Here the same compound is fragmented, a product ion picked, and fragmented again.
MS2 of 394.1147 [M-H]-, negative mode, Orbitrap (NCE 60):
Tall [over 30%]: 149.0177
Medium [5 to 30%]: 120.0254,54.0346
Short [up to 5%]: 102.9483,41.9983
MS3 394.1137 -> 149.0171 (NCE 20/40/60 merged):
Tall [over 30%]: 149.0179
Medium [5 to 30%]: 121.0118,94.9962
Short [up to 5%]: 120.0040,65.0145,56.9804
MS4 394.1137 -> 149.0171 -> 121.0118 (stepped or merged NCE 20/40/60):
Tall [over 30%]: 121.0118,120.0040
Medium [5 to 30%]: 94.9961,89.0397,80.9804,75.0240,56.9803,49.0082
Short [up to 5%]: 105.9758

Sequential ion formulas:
C20H17FN5OS- -(C13H12FN3O)-> C7H5N2S- -(N2)-> C7H5S-
Empirical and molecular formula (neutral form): C20H18FN5OS. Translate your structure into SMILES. Cn1nc(-c2ccc(F)cc2)cc1C(=O)NCCn1ccc(-c2ccsc2)n1.
